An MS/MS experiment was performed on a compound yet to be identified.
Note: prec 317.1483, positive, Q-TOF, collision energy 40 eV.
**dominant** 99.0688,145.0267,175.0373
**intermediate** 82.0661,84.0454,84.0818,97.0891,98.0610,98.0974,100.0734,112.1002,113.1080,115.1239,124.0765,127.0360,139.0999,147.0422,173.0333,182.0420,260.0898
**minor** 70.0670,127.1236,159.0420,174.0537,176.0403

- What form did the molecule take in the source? [M+H]+
- Proposed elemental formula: C15H19F3N2O2
- Please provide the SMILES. CC1CN(C(=O)COc2ccc(C(F)(F)F)cc2)CC(C)N1
